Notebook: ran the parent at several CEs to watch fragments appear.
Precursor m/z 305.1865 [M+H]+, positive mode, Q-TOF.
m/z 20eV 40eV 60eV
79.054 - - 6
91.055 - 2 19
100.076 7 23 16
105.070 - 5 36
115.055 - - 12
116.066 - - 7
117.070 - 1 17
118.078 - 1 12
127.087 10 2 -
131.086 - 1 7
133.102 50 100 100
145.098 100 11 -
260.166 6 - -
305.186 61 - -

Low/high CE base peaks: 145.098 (C6H13N2O2+) / 133.102 (C10H13+).
1. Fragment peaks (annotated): 145.098 C6H13N2O2+, 133.102 C10H13+, 118.078 C9H10+, 117.070 C9H9+, 115.055 C9H7+, 105.070 C8H9+, 100.076 C5H10NO+, 91.055 C7H7+
2. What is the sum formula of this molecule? C17H24N2O3
3. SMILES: Cc1cc(C)cc(C)c1CC(=O)N1CCCC(O)(C(N)=O)C1
